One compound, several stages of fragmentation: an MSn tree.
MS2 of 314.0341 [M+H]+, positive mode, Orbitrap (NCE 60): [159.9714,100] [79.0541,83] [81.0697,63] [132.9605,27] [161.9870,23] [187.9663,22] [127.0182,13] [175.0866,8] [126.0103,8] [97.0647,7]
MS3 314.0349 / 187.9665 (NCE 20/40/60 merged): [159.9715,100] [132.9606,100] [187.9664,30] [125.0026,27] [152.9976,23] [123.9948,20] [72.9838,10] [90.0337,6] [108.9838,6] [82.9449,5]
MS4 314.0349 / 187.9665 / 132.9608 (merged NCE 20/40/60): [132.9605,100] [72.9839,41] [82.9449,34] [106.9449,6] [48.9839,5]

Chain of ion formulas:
C14H14Cl2NO3+, minus C7H10O2 gives C7H4Cl2NO+, minus C2HNO gives C5H3Cl2+
formula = C14H13Cl2NO3
smiles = O=C(O)C1CC=CCC1C(=O)Nc1cc(Cl)ccc1Cl
